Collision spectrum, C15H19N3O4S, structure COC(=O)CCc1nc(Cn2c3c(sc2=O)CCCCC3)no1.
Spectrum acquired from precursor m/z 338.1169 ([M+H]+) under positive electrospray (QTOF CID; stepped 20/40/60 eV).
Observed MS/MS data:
- S (> 30 %): 182.064 [C9H12NOS+] 164.119 154.069 [C8H12NS+]
- M (5–30 %): 338.117 [C15H20N3O4S+] 278.150 246.124 224.086 [C10H14N3OS+] 156.066 115.040 98.007 [C4H4NS+] 93.071 91.055 77.039
- W (≤ 5 %): 260.139 218.129 200.119 136.085 112.023 [C5H6NS+] 87.044 [C4H7O2+] 81.070
Collision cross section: 174.4
